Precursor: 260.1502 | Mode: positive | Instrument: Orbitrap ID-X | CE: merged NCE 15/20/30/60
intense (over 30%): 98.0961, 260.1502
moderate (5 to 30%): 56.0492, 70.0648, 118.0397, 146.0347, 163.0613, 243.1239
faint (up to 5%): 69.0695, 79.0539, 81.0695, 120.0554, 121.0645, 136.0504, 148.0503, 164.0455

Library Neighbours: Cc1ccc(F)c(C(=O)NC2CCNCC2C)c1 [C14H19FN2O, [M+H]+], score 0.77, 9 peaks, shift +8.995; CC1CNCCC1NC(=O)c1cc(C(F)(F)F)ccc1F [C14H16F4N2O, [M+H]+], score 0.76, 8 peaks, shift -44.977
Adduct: [M+H]+
Neutral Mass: 259.1433
Formula: C13H17N5O
Fragments: 146.0347 C7H4N3O+; 98.0961 C6H12N+; 70.0648 C4H8N+
Smiles: CC1NCCCC1NC(=O)c1cnc2nccn2c1
